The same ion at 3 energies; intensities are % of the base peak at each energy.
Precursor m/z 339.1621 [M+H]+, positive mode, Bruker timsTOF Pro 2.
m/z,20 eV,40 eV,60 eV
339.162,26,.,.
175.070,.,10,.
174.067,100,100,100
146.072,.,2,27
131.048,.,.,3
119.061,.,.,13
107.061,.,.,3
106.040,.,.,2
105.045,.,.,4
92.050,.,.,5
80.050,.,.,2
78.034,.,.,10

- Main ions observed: 174.067 C9H8N3O+
- Molecular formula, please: C19H19FN4O
- In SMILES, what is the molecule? Cc1cc(C)n2ncc(C(=O)N3CCCC3c3ccc(F)cc3)c2n1
